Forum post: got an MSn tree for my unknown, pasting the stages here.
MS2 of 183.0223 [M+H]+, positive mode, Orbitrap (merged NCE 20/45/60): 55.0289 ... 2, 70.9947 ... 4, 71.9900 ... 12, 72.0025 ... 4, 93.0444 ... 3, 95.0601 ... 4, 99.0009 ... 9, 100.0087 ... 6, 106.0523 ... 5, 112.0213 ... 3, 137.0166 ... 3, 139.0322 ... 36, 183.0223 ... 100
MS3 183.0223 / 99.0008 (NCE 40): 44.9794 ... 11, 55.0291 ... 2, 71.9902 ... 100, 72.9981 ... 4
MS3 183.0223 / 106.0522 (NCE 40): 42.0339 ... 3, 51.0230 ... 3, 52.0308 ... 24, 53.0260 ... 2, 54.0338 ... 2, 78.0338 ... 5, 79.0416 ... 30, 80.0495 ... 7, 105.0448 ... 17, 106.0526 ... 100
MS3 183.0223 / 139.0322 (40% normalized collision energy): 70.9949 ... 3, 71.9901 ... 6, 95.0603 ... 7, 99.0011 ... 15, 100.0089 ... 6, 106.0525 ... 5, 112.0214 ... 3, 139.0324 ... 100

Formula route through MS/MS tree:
C7H7N2O2S+, minus CO2 gives C6H7N2S+
Which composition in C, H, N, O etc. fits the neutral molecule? C7H6N2O2S
Tentative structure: Cc1csc2ncc(C(=O)O)n12
